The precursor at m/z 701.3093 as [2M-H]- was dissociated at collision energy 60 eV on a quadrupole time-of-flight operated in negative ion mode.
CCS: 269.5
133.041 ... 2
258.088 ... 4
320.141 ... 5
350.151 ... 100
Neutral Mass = 351.1583
Formula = C20H21N3O3
Rdbe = 12
Smiles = O=C(c1ccc2[nH]c(=O)[nH]c2c1)N1CCCC1(CO)Cc1ccccc1
